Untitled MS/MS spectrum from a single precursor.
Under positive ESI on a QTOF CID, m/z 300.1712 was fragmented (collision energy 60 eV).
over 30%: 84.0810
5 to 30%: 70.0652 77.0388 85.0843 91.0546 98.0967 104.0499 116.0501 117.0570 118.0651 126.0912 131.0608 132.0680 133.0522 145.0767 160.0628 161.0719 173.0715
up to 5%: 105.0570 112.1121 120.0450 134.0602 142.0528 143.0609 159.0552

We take [M+H]+, so the intact neutral weighs 300.1712 - 1.0073 = 299.1639 Da.
Note: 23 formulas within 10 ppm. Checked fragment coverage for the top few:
C17H21N3O2 +1.8 ppm, 98%
C15H26NO3P -3.7 ppm, 88%
C10H18FN9O +7.0 ppm, 90%
best_formula=C17H21N3O2 ppm_error=+1.8 rdbe=9
How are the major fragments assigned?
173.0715 C10H9N2O+, loss of C7H13NO
131.0608 C8H7N2+, loss of C9H15NO2
98.0967 C6H12N+, loss of C11H10N2O2
84.0810 C5H10N+, loss of C12H12N2O2; tetrahydropyridinium (piperidine type)
70.0652 C4H8N+, loss of C13H14N2O2
Cleavage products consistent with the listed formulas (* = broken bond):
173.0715 *COc1ccc(-n2cccn2)cc1
98.0967 *N1CCCCC1C
84.0810 *C1CCCCN1*
The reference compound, CC1CCCCN1C(=O)COc1ccc(-n2cccn2)cc1, has the formula C17H21N3O2.
